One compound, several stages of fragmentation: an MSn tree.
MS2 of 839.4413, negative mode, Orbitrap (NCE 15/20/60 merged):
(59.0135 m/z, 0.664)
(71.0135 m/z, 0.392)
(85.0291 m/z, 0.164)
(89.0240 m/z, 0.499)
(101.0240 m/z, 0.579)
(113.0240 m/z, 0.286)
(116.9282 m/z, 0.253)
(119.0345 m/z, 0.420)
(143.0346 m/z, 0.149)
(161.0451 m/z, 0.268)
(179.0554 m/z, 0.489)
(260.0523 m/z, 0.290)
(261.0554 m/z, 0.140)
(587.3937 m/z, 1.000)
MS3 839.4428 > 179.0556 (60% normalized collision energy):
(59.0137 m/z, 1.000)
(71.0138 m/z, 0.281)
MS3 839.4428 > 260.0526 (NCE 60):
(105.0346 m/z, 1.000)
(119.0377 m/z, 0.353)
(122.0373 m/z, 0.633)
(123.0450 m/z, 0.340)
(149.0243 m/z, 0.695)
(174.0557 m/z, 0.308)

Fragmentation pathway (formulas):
C43H67O16- -(C37H56O10)-> C6H11O6-
Q: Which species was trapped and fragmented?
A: [M+HCOO]-
Q: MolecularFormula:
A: C42H66O14
Q: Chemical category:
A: Terpene glycosides
Q: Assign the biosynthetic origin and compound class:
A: Terpenoids / Triterpenoids
Q: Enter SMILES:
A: C1CC2(C(=O)O)C(=CCC3C4(C)CCC(OC5OC(C)C(O)C(O)C5O)C(C)(C)C4CCC32C)C2C(C)C(C)CCC12C(=O)OC1OC(CO)C(O)C(O)C1O
Q: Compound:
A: Quinovic acid 3-O-(6-deoxy-beta-D-glucopyranoside) 28-O-beta-D-glucopyranosyl ester
